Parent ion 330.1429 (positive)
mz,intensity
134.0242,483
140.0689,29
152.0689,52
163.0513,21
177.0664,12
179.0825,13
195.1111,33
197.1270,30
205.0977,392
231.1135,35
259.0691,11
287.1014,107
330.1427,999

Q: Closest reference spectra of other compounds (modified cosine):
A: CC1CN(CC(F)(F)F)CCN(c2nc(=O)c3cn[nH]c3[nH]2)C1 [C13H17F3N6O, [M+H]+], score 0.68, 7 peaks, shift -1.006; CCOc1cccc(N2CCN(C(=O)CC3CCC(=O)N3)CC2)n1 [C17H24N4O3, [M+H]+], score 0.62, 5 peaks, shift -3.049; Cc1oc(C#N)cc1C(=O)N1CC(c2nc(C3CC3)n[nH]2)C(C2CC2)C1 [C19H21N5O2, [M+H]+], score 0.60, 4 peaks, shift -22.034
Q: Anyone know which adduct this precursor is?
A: [M+H]+
Q: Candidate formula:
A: C15H18F3N3O2
Q: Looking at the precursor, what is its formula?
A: C15H19F3N3O2+
Q: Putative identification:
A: 5-methyl-4-[6-methyl-4-(2,2,2-trifluoroethyl)-1,4-diazepane-1-carbonyl]furan-2-carbonitrile
Q: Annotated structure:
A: Cc1oc(C#N)cc1C(=O)N1CCN(CC(F)(F)F)CC(C)C1
Q: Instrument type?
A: Bruker timsTOF Pro 2
Q: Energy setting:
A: 20 eV
Q: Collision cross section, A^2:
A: 172.4
